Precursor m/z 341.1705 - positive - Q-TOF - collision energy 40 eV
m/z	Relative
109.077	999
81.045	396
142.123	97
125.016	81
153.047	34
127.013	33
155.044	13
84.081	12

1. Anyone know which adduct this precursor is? [M+H]+
2. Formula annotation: C15H19F3N6
3. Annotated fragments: 109.077 C6H9N2+; 81.045 C4H5N2+
4. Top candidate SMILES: CCn1cc(CN2CCN(c3nccc(C(F)(F)F)n3)CC2)cn1
